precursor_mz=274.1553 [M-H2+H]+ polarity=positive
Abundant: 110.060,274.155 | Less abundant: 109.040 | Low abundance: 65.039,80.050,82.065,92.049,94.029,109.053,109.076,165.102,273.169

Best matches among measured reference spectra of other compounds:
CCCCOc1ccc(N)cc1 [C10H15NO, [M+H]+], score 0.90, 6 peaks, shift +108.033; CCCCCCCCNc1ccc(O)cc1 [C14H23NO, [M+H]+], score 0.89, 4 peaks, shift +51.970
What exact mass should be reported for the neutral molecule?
275.1634
What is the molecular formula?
C15H21N3O2
What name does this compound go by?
[1-(3-cyclopropyl-1,2,4-oxadiazol-5-yl)-2-methylpropyl][(3-methylfuran-2-yl)methyl]amine
In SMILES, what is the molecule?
Cc1ccoc1CNC(c1nc(C2CC2)no1)C(C)C
Instrument:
Bruker timsTOF Pro 2
CE:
20/40/60 eV combined
CCS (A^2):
166.5
